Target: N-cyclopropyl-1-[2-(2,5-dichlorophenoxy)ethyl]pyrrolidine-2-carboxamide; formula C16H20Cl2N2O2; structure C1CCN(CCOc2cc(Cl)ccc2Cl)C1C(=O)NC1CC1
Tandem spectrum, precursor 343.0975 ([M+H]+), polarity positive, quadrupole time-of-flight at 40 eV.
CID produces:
- abundant (30-100%): 96.0815 [C6H10N+]	97.0894 [C6H11N+]	258.0451 [C12H14Cl2NO+]
- less abundant (5-30%): 69.0576 [C4H7N+]	82.0654 [C5H8N+]	188.9875 [C8H7Cl2O+]
